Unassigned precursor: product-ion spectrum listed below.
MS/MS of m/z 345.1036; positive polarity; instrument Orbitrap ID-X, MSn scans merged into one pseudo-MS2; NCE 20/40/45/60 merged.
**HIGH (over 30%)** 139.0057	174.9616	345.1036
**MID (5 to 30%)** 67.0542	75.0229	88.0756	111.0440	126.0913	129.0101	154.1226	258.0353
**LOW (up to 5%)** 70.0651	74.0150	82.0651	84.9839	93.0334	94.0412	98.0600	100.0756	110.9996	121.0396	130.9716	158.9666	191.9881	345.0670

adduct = [M+H]+
formula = C15H21ClN2O3S
smiles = O1CCN(C2(CNS(=O)(=O)c3ccccc3Cl)CCC2)CC1
